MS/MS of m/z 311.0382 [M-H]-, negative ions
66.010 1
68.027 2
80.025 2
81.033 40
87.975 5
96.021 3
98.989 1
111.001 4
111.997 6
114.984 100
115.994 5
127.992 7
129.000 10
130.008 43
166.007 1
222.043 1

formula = C12H13ClN4O2S
smiles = CS(=O)c1nncn1CC(=O)NCc1ccc(Cl)cc1
instrument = Bruker timsTOF Pro 2
collision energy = 40 eV
ccs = 175.9
